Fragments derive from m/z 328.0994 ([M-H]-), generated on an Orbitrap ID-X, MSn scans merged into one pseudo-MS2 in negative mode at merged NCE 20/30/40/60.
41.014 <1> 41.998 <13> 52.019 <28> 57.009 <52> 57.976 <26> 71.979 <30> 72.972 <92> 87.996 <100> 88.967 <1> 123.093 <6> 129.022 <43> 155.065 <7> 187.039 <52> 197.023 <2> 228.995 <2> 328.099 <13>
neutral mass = 329.1077
candidate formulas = C13H19F4NO2S (-1.8 ppm), C8H14F3N7O4 (+2.2 ppm), C13H20ClN5OS (-3.1 ppm), C8H17F2N7O3S (-4.5 ppm); 28 CHNOPSFCl formulas within 5 ppm
formula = C13H20ClN5OS
smiles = Cc1nn(C)c(C(=O)NNC(=S)NC2CCCCC2)c1Cl
name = 2-[(4-chloro-1,3-dimethyl-1H-pyrazol-5-yl)carbonyl]-N-cyclohexylhydrazinecarbothioamide
